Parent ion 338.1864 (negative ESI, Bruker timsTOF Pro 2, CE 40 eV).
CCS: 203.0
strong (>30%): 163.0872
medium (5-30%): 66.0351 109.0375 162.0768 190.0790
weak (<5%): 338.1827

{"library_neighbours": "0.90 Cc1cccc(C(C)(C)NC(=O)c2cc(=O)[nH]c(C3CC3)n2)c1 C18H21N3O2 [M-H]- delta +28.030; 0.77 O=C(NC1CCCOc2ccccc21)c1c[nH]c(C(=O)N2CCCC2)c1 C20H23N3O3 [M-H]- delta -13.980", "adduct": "[M-H]-", "neutral_mass": "339.1947", "formula": "C20H25N3O2", "fragments": "163.0872 C9H11N2O-, 66.0351 C4H4N-", "name": "N-[1-(2,3-dimethylphenyl)ethyl]-5-(pyrrolidine-1-carbonyl)-1H-pyrrole-3-carboxamide", "smiles": "Cc1cccc(C(C)NC(=O)c2c[nH]c(C(=O)N3CCCC3)c2)c1C"}
